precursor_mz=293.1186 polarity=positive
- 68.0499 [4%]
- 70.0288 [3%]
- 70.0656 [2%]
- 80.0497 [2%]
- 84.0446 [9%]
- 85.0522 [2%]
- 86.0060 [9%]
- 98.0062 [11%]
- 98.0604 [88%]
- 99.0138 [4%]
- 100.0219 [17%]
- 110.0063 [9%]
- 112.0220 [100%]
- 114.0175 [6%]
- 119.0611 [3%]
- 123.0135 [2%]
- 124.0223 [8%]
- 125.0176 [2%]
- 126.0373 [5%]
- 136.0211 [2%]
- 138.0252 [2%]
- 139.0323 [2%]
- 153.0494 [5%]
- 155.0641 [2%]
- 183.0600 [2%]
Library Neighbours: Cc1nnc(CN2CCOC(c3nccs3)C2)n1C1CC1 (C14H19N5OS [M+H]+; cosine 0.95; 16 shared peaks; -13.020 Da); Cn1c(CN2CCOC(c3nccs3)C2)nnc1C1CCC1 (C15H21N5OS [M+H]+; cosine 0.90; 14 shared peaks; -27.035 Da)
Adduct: [M+H]+
Formula: C12H16N6OS
Fragments: 112.0220 C5H6NS+, 100.0219 C4H6NS+, 98.0604 C5H8NO+, 98.0062 C4H4NS+, 86.0060 C3H4NS+
Smiles: C1COC(c2nccs2)CN1Cc1nnnn1C1CC1
Instrument: Bruker timsTOF Pro 2
Collision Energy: 60 eV
Ccs: 161.7
